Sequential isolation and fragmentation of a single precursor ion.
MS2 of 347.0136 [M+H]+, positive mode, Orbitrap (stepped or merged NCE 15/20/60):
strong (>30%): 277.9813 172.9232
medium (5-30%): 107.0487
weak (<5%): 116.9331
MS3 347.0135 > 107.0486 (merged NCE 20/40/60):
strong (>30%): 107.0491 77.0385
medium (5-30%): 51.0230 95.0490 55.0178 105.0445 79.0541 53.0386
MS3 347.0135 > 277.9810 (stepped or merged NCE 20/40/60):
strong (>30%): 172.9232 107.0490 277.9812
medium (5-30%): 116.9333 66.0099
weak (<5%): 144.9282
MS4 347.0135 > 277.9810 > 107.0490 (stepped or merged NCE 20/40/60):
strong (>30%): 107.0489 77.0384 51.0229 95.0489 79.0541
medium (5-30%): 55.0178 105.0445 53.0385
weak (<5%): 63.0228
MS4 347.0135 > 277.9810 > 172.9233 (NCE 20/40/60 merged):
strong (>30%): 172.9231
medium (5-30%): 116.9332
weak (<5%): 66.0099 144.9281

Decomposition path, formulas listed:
C14H12BrN4O2+ -(C2H3N3)-> C12H9BrNO2+ -(C7H7N)-> C5H2BrO2+
Anyone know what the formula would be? C14H11BrN4O2
Annotated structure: O=C(Nc1ccc(Cn2cncn2)cc1)c1ccc(Br)o1
